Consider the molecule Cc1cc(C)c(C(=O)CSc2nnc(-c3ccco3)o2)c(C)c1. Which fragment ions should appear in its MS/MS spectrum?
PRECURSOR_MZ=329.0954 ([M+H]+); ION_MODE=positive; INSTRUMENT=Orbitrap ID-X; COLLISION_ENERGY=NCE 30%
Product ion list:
tall | 95.0123, 149.0340
medium | 65.0382, 93.0330, 133.1007 [C10H13+], 147.0799 [C10H11O+], 161.0956 [C11H13O+]
short | 135.0183 [C6H3N2O2+], 151.0573 [C9H11S+], 255.1126
